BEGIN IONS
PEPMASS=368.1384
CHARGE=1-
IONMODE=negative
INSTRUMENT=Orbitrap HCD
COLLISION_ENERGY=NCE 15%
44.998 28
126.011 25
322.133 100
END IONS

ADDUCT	[M+HCOO]-
CANDIDATE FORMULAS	C16H22ClN3O2 (+0.4 ppm), C15H22N3O3P (+1.0 ppm), C12H23FN3O4P (-2.5 ppm), C12H20F3N5S (+3.2 ppm), C14H26FNO2S2 (+4.0 ppm); 16 CHNOPSFCl formulas within 5 ppm
FORMULA	C16H22ClN3O2
FRAGMENTS	322.133 C16H21ClN3O2-, 126.011 C6H5ClN-
NEUTRAL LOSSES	CH2O2 (formic acid from the adduct) to 322.133
SMILES	C(=O)(NCC1(N2CCOCC2)CCC1)Nc1ccccc1Cl
